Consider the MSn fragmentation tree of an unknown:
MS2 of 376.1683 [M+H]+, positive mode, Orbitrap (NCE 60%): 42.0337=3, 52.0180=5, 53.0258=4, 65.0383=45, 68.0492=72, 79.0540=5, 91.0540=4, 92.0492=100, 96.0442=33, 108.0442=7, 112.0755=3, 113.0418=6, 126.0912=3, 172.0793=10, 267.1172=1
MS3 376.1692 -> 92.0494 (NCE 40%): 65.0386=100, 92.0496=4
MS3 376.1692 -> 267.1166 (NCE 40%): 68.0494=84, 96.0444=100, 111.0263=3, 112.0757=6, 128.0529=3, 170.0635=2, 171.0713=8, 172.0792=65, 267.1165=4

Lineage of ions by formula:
C19H26N3O3S+ -(C13H20N2O3S)-> C6H6N+
C19H26N3O3S+ -(C6H7NO)-> C13H19N2O2S+
{"formula": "C19H25N3O3S", "smiles": "Cc1nocc1CN1CCOC2(CCS(=O)(=Nc3ccccc3)CC2)C1"}
